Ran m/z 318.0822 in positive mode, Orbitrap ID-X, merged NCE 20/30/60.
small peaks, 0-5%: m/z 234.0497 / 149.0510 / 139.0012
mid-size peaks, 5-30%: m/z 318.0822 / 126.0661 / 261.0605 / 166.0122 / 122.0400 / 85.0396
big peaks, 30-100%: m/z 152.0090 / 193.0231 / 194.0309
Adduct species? [M+H]+. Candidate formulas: C14H12FN5OS (+0.8 ppm), C12H14F2N3O3P (+2.6 ppm), C11H13F2N5O2S (-2.8 ppm), C12H19Cl2F2NO2 (-3.7 ppm); 27 CHNOPSFCl formulas within 5 ppm. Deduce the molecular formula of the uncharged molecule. C14H12FN5OS. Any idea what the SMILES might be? c1(-c2ccc(F)cc2)csc(NN=C(C)c2nonc2C)n1.
